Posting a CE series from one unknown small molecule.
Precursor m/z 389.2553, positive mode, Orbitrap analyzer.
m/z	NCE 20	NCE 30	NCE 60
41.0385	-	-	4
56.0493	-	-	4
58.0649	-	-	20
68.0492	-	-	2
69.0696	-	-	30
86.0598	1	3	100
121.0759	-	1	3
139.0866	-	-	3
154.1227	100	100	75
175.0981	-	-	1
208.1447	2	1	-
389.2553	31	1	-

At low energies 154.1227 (C9H16NO+) dominates the spectrum; 86.0598 (C4H8NO+) does so at high energies.
Note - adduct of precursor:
[M+H]+
Label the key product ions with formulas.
154.1227 C9H16NO+; 86.0598 C4H8NO+; 69.0696 C5H9+; 58.0649 C3H8N+
Which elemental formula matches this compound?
C21H32N4O3
Deduced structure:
C1OCCN(CC2CCC2)C1C(=O)N1CCC(Oc2cccnc2N(C)C)C1
